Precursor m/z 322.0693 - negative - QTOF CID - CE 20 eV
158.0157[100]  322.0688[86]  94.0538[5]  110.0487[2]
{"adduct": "[M-H]-", "formula": "C14H17N3O2S2", "smiles": "Cc1n[nH]c(C)c1S(=O)(=O)N1c2ccccc2SCC1C"}
